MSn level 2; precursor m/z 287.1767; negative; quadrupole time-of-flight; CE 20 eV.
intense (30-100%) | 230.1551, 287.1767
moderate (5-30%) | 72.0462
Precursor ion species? [M-H]-. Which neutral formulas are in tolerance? C17H24N2O2 (+0.7 ppm), C10H24N8S (-1.7 ppm), C12H25ClN6 (+3.7 ppm), C15H29O3P (-5.0 ppm), C10H21FN8O (+6.0 ppm); 10 CHNOPSFCl formulas within 10 ppm. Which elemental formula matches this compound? C17H24N2O2. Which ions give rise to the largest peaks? 230.1551 C15H20NO-, 72.0462 C3H6NO-. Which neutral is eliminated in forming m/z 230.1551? C2H3NO. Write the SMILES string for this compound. CNC(=O)CC(=O)NC1CC(C)(C)CCc2ccccc21.
